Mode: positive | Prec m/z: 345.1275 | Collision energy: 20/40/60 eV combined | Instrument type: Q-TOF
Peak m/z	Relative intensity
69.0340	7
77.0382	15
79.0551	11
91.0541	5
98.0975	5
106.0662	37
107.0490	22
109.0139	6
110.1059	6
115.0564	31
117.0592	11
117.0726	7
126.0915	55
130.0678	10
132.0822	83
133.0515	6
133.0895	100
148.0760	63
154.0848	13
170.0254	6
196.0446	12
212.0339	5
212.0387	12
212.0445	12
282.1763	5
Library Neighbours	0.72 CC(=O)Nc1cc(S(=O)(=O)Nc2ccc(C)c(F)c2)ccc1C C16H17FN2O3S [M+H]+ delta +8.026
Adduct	[M+H]+
Formula	C18H20N2O3S
Fragments	148.0760 C9H10NO+, 133.0895 C9H11N+, 132.0822 C9H10N+, 106.0662 C7H8N+, 77.0382 C6H5+
Smiles	CC(=O)Nc1cc(S(=O)(=O)NC2CC2c2ccccc2)ccc1C
